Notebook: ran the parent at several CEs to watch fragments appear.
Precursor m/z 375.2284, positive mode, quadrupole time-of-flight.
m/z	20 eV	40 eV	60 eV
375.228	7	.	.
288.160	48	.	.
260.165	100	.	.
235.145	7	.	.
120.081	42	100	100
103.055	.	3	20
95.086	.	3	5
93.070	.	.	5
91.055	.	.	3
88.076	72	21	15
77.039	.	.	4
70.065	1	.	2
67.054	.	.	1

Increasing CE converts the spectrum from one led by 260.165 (C16H22NO2+) to one led by 120.081 (C8H10N+).
Adduct	[M+H]+
Formula	C21H30N2O4
Smiles	O=C(NC(Cc1ccccc1)C(=O)N1CCOCC1)C(O)C1CCCCC1
